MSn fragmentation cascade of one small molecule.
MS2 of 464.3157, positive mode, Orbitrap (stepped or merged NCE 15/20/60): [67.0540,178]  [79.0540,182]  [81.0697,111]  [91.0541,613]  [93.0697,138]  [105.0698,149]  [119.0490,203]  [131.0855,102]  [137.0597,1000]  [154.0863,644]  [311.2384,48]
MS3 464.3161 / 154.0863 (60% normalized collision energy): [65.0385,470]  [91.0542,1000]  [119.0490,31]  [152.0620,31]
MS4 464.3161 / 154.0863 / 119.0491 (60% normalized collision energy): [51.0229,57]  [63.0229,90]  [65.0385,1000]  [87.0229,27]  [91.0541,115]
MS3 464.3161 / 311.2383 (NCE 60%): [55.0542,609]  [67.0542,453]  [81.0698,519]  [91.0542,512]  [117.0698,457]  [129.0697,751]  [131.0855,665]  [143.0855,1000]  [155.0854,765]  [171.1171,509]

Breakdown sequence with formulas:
C30H42NO3+, minus C22H30O gives C8H12NO2+, minus H5NO gives C8H7O+
C30H42NO3+, minus C8H11NO2 gives C22H31O+
ADDUCT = [M+H]+
FORMULA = C30H41NO3
NAME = dopamine-C22:6
SMILES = CCC=CCC=CCC=CCC=CCC=CCC=CCCC(=O)NCCc1ccc(O)c(O)c1
